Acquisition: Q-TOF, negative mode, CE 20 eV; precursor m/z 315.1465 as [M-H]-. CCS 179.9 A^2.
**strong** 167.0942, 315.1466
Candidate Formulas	C16H20N4O3 (+0.7 ppm), C12H24F3N2O2P (+3.2 ppm), C10H22F2N4O5 (-6.5 ppm), C13H24N4O3S (-9.9 ppm); 38 CHNOPSFCl formulas within 10 ppm
Formula	C16H20N4O3
Rdbe	9
Smiles	COc1ccccc1CC(=O)NC1CCOC1c1nc(C)n[nH]1
